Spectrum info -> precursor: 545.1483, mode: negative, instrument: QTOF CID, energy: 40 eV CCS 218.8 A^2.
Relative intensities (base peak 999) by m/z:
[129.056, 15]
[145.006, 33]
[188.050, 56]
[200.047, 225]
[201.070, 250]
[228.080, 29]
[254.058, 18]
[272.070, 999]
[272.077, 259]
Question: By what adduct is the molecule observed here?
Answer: [2M-H]-
Question: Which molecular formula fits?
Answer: C10H15N3O4S
Question: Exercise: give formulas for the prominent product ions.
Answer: 272.070 C10H14N3O4S-, 188.050 C6H10N3O2S-, 145.006 C4H5N2O2S-
Question: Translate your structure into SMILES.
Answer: CCN(C1(C(=O)O)CC1)S(=O)(=O)c1cnn(C)c1
